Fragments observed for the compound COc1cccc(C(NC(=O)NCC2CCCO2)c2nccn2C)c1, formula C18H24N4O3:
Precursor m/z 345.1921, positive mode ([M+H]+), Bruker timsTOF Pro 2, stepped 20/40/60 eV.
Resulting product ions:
345.194 <4>; 244.109 <27>; 218.130 <8>; 201.104 <100>; 186.080 <47>; 185.072 <3>; 158.084 <15>; 157.077 <14>
CCS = 182.0
